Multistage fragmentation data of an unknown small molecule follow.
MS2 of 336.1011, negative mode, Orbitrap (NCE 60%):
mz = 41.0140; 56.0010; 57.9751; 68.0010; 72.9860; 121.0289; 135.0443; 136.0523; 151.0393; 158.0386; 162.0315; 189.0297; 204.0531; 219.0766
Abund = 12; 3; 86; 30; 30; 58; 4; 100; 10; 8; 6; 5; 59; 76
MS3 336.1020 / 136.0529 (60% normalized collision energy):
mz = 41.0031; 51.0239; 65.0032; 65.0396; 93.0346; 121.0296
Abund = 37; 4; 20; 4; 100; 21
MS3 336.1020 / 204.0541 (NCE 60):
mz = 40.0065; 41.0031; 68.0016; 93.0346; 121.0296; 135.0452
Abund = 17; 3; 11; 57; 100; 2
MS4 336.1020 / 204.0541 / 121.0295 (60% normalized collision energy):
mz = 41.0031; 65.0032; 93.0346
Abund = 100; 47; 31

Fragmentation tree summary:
C15H18N3O4S-, minus C7H10N3O2S gives C8H8O2-
Q: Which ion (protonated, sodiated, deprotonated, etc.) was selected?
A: [M-H]-
Q: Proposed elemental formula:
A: C15H19N3O4S
Q: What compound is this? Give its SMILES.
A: CCOCc1nnc(NC(=O)Cc2ccc(OC)c(OC)c2)s1
